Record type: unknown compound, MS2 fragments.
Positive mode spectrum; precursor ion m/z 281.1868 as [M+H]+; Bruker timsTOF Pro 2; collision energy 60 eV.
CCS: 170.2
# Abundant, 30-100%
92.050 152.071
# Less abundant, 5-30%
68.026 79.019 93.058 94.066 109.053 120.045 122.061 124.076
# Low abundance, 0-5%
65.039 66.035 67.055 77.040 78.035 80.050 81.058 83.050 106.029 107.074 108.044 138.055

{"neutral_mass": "280.1787", "precursor_ion": "C15H25N2O3+", "fragments": "152.071 C8H10NO2+, 94.066 C6H8N+, 92.050 C6H6N+", "formula": "C15H24N2O3", "rdbe": "5", "groups": "ester; alcohol; methoxy; tertiary amine; pyrrolidine", "name": "methyl 4-{[2-ethyl-2-(hydroxymethyl)pyrrolidin-1-yl]methyl}-1-methyl-1H-pyrrole-2-carboxylate", "smiles": "CCC1(CO)CCCN1Cc1cc(C(=O)OC)n(C)c1"}
